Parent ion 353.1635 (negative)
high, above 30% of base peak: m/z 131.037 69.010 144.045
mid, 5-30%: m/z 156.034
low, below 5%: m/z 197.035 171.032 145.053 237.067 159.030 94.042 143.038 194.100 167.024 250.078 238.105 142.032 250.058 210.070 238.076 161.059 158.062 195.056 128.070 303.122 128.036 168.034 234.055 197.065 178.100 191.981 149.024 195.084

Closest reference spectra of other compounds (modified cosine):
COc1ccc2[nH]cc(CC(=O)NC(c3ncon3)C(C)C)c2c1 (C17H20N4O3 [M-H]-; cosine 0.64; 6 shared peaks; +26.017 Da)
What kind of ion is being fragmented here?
[M-H]-
State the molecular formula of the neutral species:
C19H22N4O3
Can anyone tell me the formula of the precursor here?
C19H21N4O3-
Label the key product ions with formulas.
156.034 C9H4N2O-, 69.010 C2HN2O-
Anyone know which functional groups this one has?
amide, methoxy, benzene ring, indole
Q: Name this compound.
2-(5-methoxy-1H-indol-3-yl)-1-[2-(1,2,4-oxadiazol-3-yl)azepan-1-yl]ethan-1-one
Which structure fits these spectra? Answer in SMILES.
COc1ccc2[nH]cc(CC(=O)N3CCCCCC3c3ncon3)c2c1
Which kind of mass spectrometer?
Bruker timsTOF Pro 2
Energy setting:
60 eV
CCS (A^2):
181.5
